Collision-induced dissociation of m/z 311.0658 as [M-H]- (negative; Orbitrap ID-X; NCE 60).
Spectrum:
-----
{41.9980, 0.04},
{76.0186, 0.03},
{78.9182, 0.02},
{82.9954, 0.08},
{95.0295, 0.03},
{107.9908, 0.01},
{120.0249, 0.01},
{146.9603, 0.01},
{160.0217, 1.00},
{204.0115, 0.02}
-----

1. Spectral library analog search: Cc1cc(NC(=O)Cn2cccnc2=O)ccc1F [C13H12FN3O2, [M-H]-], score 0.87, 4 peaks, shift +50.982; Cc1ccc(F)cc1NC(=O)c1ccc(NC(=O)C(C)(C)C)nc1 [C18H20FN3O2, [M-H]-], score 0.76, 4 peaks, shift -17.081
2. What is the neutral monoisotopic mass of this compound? 312.0733
3. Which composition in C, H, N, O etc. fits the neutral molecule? C17H13FN2OS
4. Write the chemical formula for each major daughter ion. 82.9954 C4H3S-, 76.0186 C5H2N-, 41.9980 CNO-
5. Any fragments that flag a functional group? 41.9980 = cyanate
6. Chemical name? N-[(4-FLUOROPHENYL)METHYL]-6-(THIOPHEN-3-YL)PYRIDINE-3-CARBOXAMIDE
7. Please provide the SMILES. O=C(NCc1ccc(F)cc1)c1ccc(-c2ccsc2)nc1
